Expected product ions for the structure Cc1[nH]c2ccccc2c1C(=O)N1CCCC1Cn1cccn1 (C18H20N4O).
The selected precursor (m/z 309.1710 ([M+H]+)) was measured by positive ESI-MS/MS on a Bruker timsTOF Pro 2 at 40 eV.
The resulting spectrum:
Ion m/z: 84.081,130.066,152.119,158.061,241.134
INTENSITY: 269,88,112,1000,26
label: C5H10N+,C9H8N+,C8H14N3+,C10H8NO+,C15H17N2O+
